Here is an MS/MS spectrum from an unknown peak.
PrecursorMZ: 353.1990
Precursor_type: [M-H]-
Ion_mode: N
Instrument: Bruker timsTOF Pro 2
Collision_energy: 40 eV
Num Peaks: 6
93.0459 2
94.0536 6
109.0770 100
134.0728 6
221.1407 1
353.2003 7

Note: [M-H]- assumed; M = 353.1990 + 1.0073 = 354.2063 Da.
Mass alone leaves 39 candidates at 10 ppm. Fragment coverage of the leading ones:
C13H26N10S 0.0 ppm, 100%
C20H26N4O2 +2.0 ppm, 100%
C15H27ClN8 +4.4 ppm, 100%
C15H24F2N8 -8.3 ppm, 100%
C16H22N10 +9.6 ppm, 100%
Equally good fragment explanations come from C20H26N4O2 and C16H22N10. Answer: C20H26N4O2, with +2.0 ppm error and RDBE 10.
Main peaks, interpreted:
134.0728 C7H8N3-, loss of C13H17NO2
109.0770 C6H9N2-, loss of C14H16N2O2
94.0536 C5H6N2-, loss of C15H19N2O2
Compound: CC(C)c1[nH]ncc1C(=O)NC1CCN(C(=O)CCc2ccccc2)C1; Formula: C20H26N4O2
